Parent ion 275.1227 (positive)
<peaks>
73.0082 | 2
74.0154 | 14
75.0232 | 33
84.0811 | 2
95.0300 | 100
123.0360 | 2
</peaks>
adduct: [M+H]+
candidate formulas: C10H13F3N6 (+0.2 ppm), C12H19FN2O2S (+1.1 ppm), C10H21F2O4P (+3.2 ppm); 26 CHNOPSFCl formulas within 10 ppm
formula: C12H19FN2O2S
smiles: CCC(N)(CC)CNS(=O)(=O)c1cccc(F)c1
instrument: Bruker timsTOF Pro 2
collision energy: 60 eV
ccs: 163.1
